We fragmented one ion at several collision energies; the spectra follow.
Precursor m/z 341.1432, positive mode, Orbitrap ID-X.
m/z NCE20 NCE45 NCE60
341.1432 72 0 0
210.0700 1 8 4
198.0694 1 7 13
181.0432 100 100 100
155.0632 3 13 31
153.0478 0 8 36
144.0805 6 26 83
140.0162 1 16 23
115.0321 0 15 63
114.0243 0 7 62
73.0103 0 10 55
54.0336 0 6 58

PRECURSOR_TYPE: [M+H]+. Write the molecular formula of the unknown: C18H20N4OS. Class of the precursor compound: Indoles. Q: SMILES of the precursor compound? Cc1nc(NC2CC2)sc1C(=O)NCCc1c[nH]c2ccccc12. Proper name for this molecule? 2-(cyclopropylamino)-N-[2-(1H-indol-3-yl)ethyl]-4-methyl-1,3-thiazole-5-carboxamide.
